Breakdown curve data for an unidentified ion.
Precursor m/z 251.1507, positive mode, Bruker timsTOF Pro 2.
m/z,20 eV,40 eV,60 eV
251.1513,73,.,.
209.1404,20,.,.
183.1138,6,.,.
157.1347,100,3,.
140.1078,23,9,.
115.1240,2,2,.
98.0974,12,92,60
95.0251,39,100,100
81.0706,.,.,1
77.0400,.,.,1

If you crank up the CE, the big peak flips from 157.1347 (C8H17N2O+) to 95.0251 (C4H3N2O+).
ADDUCT: [M+H]+
FRAGMENTS: 209.1404 C10H17N4O+; 157.1347 C8H17N2O+; 140.1078 C8H14NO+; 98.0974 C6H12N+; 95.0251 C4H3N2O+
FORMULA: C12H18N4O2
NAME: N-[(1-acetylpiperidin-4-yl)methyl]-1H-pyrazole-4-carboxamide
SMILES: CC(=O)N1CCC(CNC(=O)c2cn[nH]c2)CC1
